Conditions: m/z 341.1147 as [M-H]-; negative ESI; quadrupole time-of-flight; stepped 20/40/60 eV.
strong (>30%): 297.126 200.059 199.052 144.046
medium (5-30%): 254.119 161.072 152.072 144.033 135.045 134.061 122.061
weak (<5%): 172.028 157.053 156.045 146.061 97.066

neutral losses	CO2 (carbon dioxide) to 297.126
formula	C18H18N2O5
smiles	C(=O)(O)C(NC(=O)c1noc2c1CCCC2)c1ccc2c(c1)CCO2
